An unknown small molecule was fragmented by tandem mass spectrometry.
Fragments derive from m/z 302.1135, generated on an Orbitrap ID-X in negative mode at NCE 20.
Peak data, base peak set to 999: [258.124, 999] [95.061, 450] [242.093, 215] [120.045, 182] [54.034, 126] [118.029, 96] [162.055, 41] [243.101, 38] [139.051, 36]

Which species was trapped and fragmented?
[M-H]-
Exact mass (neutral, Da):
303.1219
Fragmentation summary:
258.124 C14H16N3O2-, 242.093 C13H12N3O2-, 95.061 C5H7N2-
Identify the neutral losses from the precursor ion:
CO2 (carbon dioxide) to 258.124
Neutral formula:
C15H17N3O4
Equivalents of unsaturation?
9
Does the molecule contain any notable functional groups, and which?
carboxylic acid, amide, methoxy, benzene ring, pyrazole
Give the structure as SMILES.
COc1ccc(C(NC(=O)c2cc(C)nn2C)C(=O)O)cc1
